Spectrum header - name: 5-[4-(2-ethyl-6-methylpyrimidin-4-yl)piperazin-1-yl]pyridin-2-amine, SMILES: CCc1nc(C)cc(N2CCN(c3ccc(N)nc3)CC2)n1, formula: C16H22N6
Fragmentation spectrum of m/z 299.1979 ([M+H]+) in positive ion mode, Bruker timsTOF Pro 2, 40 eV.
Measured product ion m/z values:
{107.0612, 88}
{108.0564, 42}
{109.0767, 78}
{117.0458, 165}
{119.0612, 38}
{120.0574, 45}
{121.0766, 93}
{123.0923, 133}
{134.0725, 102}
{136.0875, 125}
{136.1001, 40}
{137.1079, 94}
{150.1032, 63}
{162.1034, 66}
{164.1189, 999}
{166.1348, 179}
{176.1181, 36}
{190.1345, 201}
{203.1300, 39}
{299.1986, 297}
